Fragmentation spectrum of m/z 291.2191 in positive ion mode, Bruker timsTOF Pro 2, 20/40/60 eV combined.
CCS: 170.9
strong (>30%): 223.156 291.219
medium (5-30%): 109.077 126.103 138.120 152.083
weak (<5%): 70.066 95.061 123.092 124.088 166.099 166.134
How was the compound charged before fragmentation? [M+H]+
Formulas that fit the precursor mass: C13H27FN4O2 (+0.1 ppm), C16H26N4O (+4.0 ppm), C15H30O5 (+8.6 ppm); 8 CHNOPSFCl formulas within 10 ppm
Suggest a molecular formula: C16H26N4O
PRECURSOR_FORMULA: C16H27N4O+
Identify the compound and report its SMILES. Cc1nn(C)c(C)c1NC(=O)CN(C1CCCC1)C1CC1
